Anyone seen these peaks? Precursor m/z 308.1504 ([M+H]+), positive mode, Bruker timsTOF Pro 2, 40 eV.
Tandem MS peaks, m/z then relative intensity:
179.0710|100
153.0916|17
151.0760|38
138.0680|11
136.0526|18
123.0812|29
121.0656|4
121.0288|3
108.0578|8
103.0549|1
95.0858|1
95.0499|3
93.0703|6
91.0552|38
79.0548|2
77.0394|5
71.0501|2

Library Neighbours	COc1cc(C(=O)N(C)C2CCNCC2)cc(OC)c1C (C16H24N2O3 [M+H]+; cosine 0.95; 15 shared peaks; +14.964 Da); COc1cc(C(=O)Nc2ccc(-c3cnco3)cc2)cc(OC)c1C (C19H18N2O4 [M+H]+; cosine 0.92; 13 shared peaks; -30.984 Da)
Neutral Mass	307.1420
Formula	C16H21NO5
Fragments	179.0710 C10H11O3+, 153.0916 C9H13O2+, 151.0760 C9H11O2+, 138.0680 C8H10O2+, 136.0526 C8H8O2+, 123.0812 C8H11O+, 108.0578 C7H8O+, 91.0552 C7H7+
Diagnostic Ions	77.0394 = phenyl
Smiles	COc1cc(C(=O)NC(CC(=O)O)C2CC2)cc(OC)c1C
